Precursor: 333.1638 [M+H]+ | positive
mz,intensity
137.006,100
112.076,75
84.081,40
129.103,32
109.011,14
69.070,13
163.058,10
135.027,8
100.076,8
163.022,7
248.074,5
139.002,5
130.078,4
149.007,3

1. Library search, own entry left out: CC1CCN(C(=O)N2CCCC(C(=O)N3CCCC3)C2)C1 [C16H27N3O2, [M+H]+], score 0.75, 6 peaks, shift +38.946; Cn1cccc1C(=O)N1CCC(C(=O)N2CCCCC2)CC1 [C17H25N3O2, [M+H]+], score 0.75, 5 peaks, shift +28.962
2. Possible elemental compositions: C18H24N2O2S (+2.0 ppm), C8H25FN8OS2 (-3.5 ppm), C15H28N2O2S2 (-8.1 ppm), C15H25F5S (-9.6 ppm), C14H28Cl2F2N2 (-9.7 ppm); 52 CHNOPSFCl formulas within 10 ppm
3. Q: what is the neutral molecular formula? C18H24N2O2S
4. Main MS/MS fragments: 163.058 C10H11S+, 137.006 C7H5OS+, 135.027 C8H7S+, 129.103 C6H13N2O+, 112.076 C6H10NO+, 109.011 C6H5S+, 84.081 C5H10N+, 69.070 C5H9+
5. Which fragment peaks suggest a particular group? 84.081 = tetrahydropyridinium (piperidine type); 69.070 = prenyl cation
6. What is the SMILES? CC(C)=CCSc1ccccc1C(=O)N1CCCC(C(N)=O)C1
7. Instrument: Bruker timsTOF Pro 2
8. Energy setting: 40 eV
9. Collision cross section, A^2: 177.8
